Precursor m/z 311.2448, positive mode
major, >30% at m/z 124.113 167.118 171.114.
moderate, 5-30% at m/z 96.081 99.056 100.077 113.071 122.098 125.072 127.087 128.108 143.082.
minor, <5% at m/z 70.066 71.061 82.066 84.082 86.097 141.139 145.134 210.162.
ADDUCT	[M+H]+
CANDIDATE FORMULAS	C9H30N10S (-0.1 ppm), C16H30N4O2 (+2.1 ppm), C9H27FN10O (+7.1 ppm), C11H28F2N8 (-9.6 ppm), C14H29F3N4 (+10.0 ppm); 7 CHNOPSFCl formulas within 10 ppm
FORMULA	C16H30N4O2
FRAGMENTS	171.114 C8H15N2O2+; 167.118 C9H15N2O+; 124.113 C8H14N+
GROUPS	tertiary amine; urea; piperidine
SMILES	C=CCN1CCC(NC(=O)NCCN2CCCOCC2)CC1
INSTRUMENT	Bruker timsTOF Pro 2
COLLISION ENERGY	40 eV
CCS	183.8
